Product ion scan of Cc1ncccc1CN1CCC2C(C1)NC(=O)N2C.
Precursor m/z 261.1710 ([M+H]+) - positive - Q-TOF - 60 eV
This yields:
77.0393, 33 [C6H5+]
78.0346, 21 [C5H4N+]
79.0549, 17 [C6H7+]
80.0503, 4 [C5H6N+]
92.0505, 3 [C6H6N+]
93.0579, 40 [C6H7N+]
106.0658, 100 [C7H8N+]
108.0811, 16 [C7H10N+]
Collision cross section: 155.2
